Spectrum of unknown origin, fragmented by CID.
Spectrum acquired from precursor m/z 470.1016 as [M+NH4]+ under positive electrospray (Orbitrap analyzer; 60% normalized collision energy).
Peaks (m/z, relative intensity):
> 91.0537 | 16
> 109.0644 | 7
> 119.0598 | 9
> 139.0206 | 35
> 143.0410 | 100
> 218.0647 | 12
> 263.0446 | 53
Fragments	263.0446 C13H9F2N2S+, 143.0410 C6H5F2N2+, 91.0537 C7H7+
Formula	C20H18F2N2O4S2
Groups	aniline nitrogen, sulfonamide, benzene ring, aryl fluoride
Smiles	c1(S(=O)(=O)Nc2cc(F)c(F)cc2NS(=O)(=O)c2ccc(C)cc2)ccc(C)cc1
Name	N,N'-(4,5-Difluoro-1,2-phenylene)bis(4-methylbenzenesulfonamide)
